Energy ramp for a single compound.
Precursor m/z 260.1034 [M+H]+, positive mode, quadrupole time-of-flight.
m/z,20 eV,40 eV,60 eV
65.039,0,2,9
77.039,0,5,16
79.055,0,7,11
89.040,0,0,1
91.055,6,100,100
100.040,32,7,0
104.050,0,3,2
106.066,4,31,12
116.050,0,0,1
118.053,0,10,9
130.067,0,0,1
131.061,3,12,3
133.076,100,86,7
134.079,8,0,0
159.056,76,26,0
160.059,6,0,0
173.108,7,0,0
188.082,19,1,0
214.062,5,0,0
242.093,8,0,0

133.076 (C8H9N2+) dominates at low energy and 91.055 (C7H7+) at high energy.
Fragments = 188.082 C10H10N3O+, 159.056 C9H7N2O+, 133.076 C8H9N2+, 131.061 C8H7N2+, 100.040 C4H6NO2+, 91.055 C7H7+, 79.055 C6H7+, 77.039 C6H5+
Formula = C13H13N3O3
Smiles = c1(C)ccc(-c2noc(C3CCOC(=O)N3)n2)cc1
